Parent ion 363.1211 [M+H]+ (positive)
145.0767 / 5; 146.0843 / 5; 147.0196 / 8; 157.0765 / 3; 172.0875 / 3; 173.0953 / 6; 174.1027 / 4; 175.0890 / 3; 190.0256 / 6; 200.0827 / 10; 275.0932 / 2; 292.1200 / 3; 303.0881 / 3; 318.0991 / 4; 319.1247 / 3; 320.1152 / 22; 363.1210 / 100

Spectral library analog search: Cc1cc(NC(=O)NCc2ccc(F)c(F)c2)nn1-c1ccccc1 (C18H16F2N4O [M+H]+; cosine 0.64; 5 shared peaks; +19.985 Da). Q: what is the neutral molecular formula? C18H14N6O3. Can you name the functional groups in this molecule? amide, benzene ring, pyridine, imidazole, pyrimidine. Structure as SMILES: N(C(=O)c1cnc2[nH]c(=O)[nH]c(=O)c2c1)c1cccc(-c2nccn2C)c1. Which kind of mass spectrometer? Bruker timsTOF Pro 2. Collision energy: stepped 20/40/60 eV.
